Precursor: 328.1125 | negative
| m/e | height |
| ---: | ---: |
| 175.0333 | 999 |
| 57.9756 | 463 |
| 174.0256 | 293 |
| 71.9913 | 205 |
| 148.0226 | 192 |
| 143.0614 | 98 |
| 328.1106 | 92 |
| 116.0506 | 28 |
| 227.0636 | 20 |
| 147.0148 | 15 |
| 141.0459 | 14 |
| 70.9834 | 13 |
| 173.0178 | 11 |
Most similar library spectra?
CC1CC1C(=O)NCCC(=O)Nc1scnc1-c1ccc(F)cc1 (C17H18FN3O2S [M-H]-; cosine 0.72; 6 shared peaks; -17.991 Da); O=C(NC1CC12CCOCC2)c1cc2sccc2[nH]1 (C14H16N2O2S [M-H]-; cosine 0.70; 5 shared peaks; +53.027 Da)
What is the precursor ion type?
[M-H]-
Empirical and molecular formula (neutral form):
C17H19N3O2S
Identify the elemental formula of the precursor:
C17H18N3O2S-
Inferred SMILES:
COCCNC(=O)CCc1csc2nc(-c3ccccc3)cn12
Instrument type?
Orbitrap ID-X, MSn scans merged into one pseudo-MS2
Collision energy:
NCE 20/30/40/60 merged
